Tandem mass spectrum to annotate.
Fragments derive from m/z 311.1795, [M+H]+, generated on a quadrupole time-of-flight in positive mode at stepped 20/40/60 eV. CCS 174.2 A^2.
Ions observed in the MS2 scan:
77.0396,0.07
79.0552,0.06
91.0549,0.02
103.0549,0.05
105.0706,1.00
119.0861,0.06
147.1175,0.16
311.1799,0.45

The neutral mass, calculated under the [M+H]+ assumption, is 311.1795 - 1.0073 = 310.1722 Da.
Formula: C16H26N2O2S, +2.3 ppm, RDBE 5 (one of 24 candidates at 10 ppm).
Reading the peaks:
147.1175 C11H15+, loss of C5H12N2O2S
119.0861 C9H11+, loss of C7H16N2O2S
105.0706 C8H9+, loss of C8H18N2O2S
79.0552 C6H7+, loss of C10H20N2O2S
77.0396 C6H5+, loss of C10H22N2O2S; phenyl
Identified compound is 1-{[2-(2-methylpropyl)phenyl]methyl}piperidine-4-sulfonamide; C16H26N2O2S; CC(C)Cc1ccccc1CN1CCC(S(N)(=O)=O)CC1
A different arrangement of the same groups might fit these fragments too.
